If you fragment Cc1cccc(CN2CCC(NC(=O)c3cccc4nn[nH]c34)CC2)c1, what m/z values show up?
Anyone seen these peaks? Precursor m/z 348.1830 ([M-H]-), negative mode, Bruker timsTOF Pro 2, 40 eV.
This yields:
90.035:10 117.033:3 118.041:21[C6H4N3-] 160.064:3 161.046:9[C7H5N4O-] 174.054:2[C8H6N4O-] 187.063:54[C9H7N4O-] 201.078:3[C10H9N4O-] 214.080:4 242.106:37[C12H12N5O-] 348.185:100[C20H22N5O-]
Ion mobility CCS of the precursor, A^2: 195.9
